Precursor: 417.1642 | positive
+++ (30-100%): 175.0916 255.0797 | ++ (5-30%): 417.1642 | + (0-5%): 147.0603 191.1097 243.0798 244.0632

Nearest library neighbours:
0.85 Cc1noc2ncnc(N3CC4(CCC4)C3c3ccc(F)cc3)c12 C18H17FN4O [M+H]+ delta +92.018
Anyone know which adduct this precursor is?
[M+H-H2O]+
Enter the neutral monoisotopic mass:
434.1676
Formula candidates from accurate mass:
C22H27FN2O4S (-0.2 ppm), C19H32Cl2N4OS (+0.2 ppm), C19H31ClF4O2S (+1.3 ppm), C15H24F2N8O3S (+3.4 ppm); 101 CHNOPSFCl formulas within 5 ppm
What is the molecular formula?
C22H27FN2O4S
Assign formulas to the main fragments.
255.0797 C11H15N2O3S+; 175.0916 C12H12F+; 147.0603 C10H8F+
Proposed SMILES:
CCN(C)C(=O)c1cccc(S(=O)(=O)N2CCC(O)(Cc3ccccc3F)CC2)c1
Can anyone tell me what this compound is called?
N-ethyl-3-({4-[(2-fluorophenyl)methyl]-4-hydroxypiperidin-1-yl}sulfonyl)-N-methylbenzamide
Which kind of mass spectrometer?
Orbitrap ID-X
CE:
NCE 20%
